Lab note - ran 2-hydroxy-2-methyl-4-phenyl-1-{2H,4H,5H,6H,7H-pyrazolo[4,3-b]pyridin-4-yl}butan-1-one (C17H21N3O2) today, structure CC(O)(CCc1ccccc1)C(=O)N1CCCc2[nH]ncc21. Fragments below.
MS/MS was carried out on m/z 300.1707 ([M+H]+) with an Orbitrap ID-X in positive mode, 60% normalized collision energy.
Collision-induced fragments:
m/z 70.0652  18; 91.0544  100; 96.0558  26; 97.0763  32; 107.0606  11; 124.0872  25.
